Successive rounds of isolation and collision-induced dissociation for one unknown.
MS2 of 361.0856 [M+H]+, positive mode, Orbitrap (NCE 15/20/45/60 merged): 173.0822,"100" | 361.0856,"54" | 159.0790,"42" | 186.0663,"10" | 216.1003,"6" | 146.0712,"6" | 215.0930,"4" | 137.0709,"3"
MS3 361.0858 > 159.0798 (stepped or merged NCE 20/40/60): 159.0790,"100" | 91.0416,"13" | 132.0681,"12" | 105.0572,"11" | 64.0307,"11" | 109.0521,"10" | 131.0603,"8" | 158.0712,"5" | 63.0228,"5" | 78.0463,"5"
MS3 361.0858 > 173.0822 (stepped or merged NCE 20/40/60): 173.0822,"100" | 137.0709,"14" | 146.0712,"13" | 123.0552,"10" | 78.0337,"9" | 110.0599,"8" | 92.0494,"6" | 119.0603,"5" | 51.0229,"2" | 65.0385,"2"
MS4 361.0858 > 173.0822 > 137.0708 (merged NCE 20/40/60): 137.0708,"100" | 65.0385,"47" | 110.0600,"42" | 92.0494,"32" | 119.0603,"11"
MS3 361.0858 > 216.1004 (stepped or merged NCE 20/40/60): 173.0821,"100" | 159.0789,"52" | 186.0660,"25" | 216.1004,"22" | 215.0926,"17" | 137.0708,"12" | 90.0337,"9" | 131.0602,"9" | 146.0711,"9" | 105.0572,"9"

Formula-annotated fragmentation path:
C17H15ClFN4O2+ -(C8H6ClFO2)-> C9H9N4+
C17H15ClFN4O2+ -(C6H3ClFO)-> C11H12N4O+
formula: C17H14ClFN4O2
smiles: c1cncn1-c1ccc(CNC(=O)COc2ccc(F)cc2Cl)cn1
